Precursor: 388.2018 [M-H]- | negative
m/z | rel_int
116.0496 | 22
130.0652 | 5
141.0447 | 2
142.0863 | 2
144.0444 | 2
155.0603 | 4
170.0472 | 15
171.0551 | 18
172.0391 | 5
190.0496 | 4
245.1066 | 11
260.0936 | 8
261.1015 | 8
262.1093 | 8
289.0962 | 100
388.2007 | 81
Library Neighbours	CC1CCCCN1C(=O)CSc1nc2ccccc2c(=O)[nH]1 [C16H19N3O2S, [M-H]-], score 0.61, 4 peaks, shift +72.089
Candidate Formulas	C17H24FN9O (+0.7 ppm), C24H27N3O2 (-3.2 ppm), C15H34F2N3O2PS (+3.4 ppm), C12H24F5N9 (+4.1 ppm), C13H33Cl2N7O2 (+4.6 ppm); 31 CHNOPSFCl formulas within 5 ppm
Formula	C24H27N3O2
Fragments	289.0962 C18H13N2O2-, 245.1066 C17H13N2-, 171.0551 C10H7N2O-, 170.0472 C10H6N2O-, 116.0496 C8H6N-
Smiles	Cc1cccc(C(=O)Nc2c(C(=O)N3CCC(C)CC3)[nH]c3ccc(C)cc23)c1
Instrument	Orbitrap ID-X
Collision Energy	NCE 20/45/60 merged
